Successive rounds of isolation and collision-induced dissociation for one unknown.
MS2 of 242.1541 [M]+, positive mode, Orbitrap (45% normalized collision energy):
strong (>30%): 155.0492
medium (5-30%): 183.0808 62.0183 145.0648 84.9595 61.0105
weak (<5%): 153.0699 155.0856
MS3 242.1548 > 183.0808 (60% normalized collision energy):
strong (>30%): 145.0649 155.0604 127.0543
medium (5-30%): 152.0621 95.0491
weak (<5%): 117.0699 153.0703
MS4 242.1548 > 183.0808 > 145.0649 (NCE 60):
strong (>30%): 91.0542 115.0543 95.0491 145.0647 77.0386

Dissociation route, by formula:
C16H20NO+ -(C3H9N)-> C13H11O+ -(C3H2)-> C10H9O+
FORMULA: C16H20NO+
SMILES: C[N+](C)(C)CCC(=O)c1ccc2ccccc2c1
NAME: beta-NETA
